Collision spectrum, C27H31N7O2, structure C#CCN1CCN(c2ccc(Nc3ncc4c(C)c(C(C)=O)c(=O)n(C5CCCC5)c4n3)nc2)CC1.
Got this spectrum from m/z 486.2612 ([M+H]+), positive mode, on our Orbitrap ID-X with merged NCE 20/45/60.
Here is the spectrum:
- STRONG (>30%): 94.065, 323.125, 337.140, 418.198, 486.261
- MEDIUM (5-30%): 56.049, 65.038, 67.054, 70.065, 81.044, 82.065, 121.076, 200.118, 201.077, 219.088, 305.115, 319.130, 378.167
- WEAK (<5%): 96.080, 171.091
